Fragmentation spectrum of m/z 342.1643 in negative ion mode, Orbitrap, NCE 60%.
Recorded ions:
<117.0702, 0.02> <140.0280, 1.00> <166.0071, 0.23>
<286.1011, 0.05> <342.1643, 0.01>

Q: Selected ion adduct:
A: [M-H]-
Q: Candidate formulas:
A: C19H25N3OS (-0.7 ppm), C13H24F3N3O4 (-0.9 ppm), C21H26ClNO (+3.7 ppm); 20 CHNOPSFCl formulas within 5 ppm
Q: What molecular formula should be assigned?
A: C19H25N3OS
Q: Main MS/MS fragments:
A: 286.1011 C15H16N3OS-
Q: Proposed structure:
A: CCC(C(=O)Nc1c2c(nn1C(C)(C)C)CSC2)c1ccccc1
